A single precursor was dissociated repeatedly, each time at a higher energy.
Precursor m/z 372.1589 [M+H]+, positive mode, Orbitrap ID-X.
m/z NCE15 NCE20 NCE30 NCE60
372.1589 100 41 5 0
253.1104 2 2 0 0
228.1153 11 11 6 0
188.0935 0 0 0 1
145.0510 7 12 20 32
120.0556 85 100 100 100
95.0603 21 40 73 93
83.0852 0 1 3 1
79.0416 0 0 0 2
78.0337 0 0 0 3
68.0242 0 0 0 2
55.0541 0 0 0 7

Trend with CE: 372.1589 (C19H23ClN5O+) dominant early, 120.0556 (C6H6N3+) dominant late.
1. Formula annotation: C19H22ClN5O
2. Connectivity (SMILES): N#CNC(=NCCCCCCOc1ccc(Cl)cc1)Nc1ccncc1
